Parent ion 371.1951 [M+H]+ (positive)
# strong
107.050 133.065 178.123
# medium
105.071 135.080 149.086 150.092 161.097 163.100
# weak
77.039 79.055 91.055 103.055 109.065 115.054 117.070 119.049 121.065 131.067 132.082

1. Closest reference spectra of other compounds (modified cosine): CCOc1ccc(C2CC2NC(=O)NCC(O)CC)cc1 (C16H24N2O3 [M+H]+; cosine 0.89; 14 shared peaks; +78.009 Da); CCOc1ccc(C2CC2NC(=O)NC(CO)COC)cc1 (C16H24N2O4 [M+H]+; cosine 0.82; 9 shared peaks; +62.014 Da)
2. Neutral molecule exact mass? 370.1868
3. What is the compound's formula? C19H25F3N2O2
4. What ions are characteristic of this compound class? 77.039 = phenyl
5. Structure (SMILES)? CCOc1ccc(C2CC2NC(=O)NC2CCC(C(F)(F)F)CC2)cc1
6. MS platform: Bruker timsTOF Pro 2
7. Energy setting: 40 eV
8. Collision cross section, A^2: 206.9
